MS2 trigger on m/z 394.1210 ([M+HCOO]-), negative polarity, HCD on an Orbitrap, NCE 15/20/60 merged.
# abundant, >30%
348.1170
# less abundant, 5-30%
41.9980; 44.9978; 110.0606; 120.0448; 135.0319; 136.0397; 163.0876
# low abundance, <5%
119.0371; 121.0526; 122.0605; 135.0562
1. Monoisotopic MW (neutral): 349.1238
2. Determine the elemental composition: C17H17F2N3O3
3. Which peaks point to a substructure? 41.9980 = cyanate
4. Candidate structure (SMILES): CC(C(=O)Nc1cccc(OC(F)F)c1)n1nc2c(cc1=O)CCC2
